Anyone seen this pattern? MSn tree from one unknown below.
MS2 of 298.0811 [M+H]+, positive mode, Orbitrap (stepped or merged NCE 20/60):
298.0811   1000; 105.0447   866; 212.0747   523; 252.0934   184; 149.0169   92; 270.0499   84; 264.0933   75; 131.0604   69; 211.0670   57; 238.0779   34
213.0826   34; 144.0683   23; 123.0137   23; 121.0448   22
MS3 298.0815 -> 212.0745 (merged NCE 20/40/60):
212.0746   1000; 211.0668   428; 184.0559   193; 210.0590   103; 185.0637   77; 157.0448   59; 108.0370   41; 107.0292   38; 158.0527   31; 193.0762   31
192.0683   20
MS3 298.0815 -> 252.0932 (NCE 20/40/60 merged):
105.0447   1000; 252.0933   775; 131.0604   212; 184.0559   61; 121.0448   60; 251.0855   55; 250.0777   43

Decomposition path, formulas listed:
C16H13FN3S+ -(CH2S)-> C15H11FN3+
What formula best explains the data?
C16H12FN3S
Chemotaxonomic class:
Azoles / Imidazoles
Structural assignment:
Fc1ccc(-c2nc3n(c2-c2ccncc2)CCS3)cc1
